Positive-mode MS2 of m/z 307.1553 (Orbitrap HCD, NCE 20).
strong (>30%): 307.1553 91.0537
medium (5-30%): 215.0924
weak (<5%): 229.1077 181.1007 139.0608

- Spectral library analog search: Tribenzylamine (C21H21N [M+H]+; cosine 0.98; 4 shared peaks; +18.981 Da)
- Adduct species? [M+H]+
- Possible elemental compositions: C18H18N4O (-0.1 ppm), C14H23FO6 (+0.5 ppm), C13H18F4N4 (+4.1 ppm), C7H21ClF2N8O (-4.8 ppm), C11H15FN10 (+4.9 ppm); 15 CHNOPSFCl formulas within 5 ppm
- Elemental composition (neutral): C18H18N4O
- Which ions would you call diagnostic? 91.0537 = benzyl/tropylium
- Structure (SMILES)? Nc1cc(=O)nc(N(Cc2ccccc2)Cc2ccccc2)[nH]1
